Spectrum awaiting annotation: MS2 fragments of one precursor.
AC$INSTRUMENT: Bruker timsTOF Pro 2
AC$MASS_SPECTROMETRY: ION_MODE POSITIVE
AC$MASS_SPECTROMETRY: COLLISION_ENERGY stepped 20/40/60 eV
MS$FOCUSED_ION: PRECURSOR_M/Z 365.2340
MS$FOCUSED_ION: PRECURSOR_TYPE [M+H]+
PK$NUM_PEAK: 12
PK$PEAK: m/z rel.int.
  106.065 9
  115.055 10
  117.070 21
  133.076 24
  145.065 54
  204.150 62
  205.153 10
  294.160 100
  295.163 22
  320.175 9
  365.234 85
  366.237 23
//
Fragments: 320.175 C20H22N3O+; 294.160 C18H20N3O+; 204.150 C12H18N3+; 145.065 C10H9O+; 133.076 C8H9N2+; 117.070 C9H9+; 115.055 C9H7+; 106.065 C7H8N+
Neutral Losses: C2H7N (dimethylamine or ethylamine) to 320.175
Formula: C22H28N4O
Rdbe: 11
Smiles: CCN1CCN(c2ccc(CNC(=O)c3ccc4c(c3)CCC4)cn2)CC1
Name: N-{[6-(4-ethylpiperazin-1-yl)pyridin-3-yl]methyl}-2,3-dihydro-1H-indene-5-carboxamide
